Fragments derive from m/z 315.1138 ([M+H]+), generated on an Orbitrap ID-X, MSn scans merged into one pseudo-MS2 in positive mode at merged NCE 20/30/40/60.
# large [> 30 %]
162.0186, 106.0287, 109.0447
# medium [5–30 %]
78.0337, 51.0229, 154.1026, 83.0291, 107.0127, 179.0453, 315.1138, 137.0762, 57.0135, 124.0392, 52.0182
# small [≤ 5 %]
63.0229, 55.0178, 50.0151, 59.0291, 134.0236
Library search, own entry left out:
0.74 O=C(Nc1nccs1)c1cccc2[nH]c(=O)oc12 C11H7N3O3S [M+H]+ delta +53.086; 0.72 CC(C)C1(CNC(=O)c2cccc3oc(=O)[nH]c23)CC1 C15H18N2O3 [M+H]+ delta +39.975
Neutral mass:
314.1067
Top-ranked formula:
C17H15FN2O3
Peak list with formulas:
179.0453 C8H7N2O3+; 162.0186 C8H4NO3+; 154.1026 C9H13FN+; 137.0762 C9H10F+; 109.0447 C7H6F+; 106.0287 C6H4NO+
DBE:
11
Substructures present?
amide, benzene ring, aryl fluoride
Deduced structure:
CC(CNC(=O)c1cccc2[nH]c(=O)oc12)c1cccc(F)c1
